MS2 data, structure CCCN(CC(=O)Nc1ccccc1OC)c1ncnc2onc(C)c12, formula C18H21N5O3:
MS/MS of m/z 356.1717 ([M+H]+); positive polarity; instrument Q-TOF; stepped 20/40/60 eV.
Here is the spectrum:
strong, 30-100%: 163.0630 [C7H7N4O+] / 176.0831 [C9H10N3O+] / 205.1093 [C10H13N4O+] / 233.1040 [C11H13N4O2+] / 356.1719 [C18H22N5O3+]
medium, 5-30%: 107.0248 / 120.0466 [C7H6NO+] / 121.0578 / 136.0515 [C6H6N3O+] / 136.0770 [C8H10NO+] / 149.0562 / 162.0673 [C8H8N3O+] / 164.0751 / 177.0801 / 299.1508 / 325.1303 [C17H17N4O3+]
Collision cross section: 189.3
